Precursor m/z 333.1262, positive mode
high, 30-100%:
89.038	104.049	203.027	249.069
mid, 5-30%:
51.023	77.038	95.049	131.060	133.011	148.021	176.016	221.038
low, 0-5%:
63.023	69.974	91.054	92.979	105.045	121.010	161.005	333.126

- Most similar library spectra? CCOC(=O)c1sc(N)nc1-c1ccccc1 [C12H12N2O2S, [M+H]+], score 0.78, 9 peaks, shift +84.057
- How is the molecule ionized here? [M+H]+
- Exact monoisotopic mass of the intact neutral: 332.1195
- Candidate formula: C17H20N2O3S
- Exercise: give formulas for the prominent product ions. 249.069 C12H13N2O2S+; 221.038 C10H9N2O2S+; 203.027 C10H7N2OS+
- Which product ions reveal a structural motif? 77.038 = phenyl
- Translate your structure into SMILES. CCCCC(=O)Nc1nc(-c2ccccc2)c(C(=O)OCC)s1
- Instrument: Orbitrap ID-X, MSn scans merged into one pseudo-MS2
- Energy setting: stepped or merged NCE 20/30/40/60
